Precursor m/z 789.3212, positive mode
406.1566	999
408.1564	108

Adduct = [2M+Na]+
Neutral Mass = 383.1667
Formula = C21H25N3O2S
Instrument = Bruker timsTOF Pro 2
Collision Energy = 40 eV
Ccs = 286.4
